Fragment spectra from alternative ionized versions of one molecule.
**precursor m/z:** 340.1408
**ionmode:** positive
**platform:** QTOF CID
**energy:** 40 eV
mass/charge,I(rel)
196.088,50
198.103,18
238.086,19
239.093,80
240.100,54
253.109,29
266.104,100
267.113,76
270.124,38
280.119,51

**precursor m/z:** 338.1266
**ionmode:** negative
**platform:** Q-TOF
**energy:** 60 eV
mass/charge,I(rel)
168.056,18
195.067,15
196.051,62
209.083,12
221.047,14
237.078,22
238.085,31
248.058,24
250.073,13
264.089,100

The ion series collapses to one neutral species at 339.1335 from 340.1408 as [M+H]+; 339.1339 from 338.1266 as [M-H]-.
Formula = C17H17N5O3
Fragments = from the [M+H]+ precursor, 280.119 C15H14N5O+, 266.104 C14H12N5O+, 253.109 C14H13N4O+, 239.093 C13H11N4O+
Smiles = o1nc(C)c2c(Nc3ccc4c(c3)CCN4C(=O)COC)ncnc12
